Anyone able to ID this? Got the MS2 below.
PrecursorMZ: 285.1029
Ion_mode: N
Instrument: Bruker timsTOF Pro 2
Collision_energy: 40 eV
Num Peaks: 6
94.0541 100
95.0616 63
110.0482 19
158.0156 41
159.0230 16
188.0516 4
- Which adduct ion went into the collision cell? [M-H]-
- Formula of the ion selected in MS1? C11H17N4O3S-
- Determine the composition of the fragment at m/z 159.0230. C5H7N2O2S-
- So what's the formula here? C11H18N4O3S
- Write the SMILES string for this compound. Cc1n[nH]c(C)c1S(=O)(=O)N(C)CC(=O)NC1CC1
- Name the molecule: N-cyclopropyl-2-(N-methyl-3,5-dimethyl-1H-pyrazole-4-sulfonamido)acetamide
